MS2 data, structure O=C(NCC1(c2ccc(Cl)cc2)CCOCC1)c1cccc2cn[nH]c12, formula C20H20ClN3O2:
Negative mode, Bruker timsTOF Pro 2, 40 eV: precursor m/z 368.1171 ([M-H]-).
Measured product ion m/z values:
+++ [above 30% of base peak]: 159.081 [C11H11O-] / 195.059 [C11H12ClO-] / 368.118 [C20H19ClN3O2-]
++ [5-30%]: 117.045 [C7H5N2-] / 129.070 [C10H9-] / 165.047 [C10H10Cl-] / 172.051 [C9H6N3O-] / 173.059 / 174.067 [C9H8N3O-] / 193.042 [C11H10ClO-] / 302.131 [C19H16N3O-]
+ [below 5%]: 332.140 [C20H18N3O2-]
CCS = 186.9
